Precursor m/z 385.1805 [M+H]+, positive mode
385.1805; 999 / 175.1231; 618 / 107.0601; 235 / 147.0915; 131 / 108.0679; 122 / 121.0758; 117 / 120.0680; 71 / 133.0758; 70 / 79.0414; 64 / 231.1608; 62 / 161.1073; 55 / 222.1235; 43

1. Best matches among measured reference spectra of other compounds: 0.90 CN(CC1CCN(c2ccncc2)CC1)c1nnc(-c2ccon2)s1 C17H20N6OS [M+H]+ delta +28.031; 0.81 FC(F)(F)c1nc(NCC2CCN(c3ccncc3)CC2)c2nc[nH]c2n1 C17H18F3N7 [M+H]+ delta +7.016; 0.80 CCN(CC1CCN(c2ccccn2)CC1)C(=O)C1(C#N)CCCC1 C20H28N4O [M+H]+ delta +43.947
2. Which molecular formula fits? C19H24N6OS
3. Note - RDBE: 11
4. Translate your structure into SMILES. CCc1cc(=O)n2nc(N(C)CC3CCN(c4ccncc4)CC3)sc2n1
5. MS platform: Orbitrap ID-X
6. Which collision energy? stepped or merged NCE 20/60
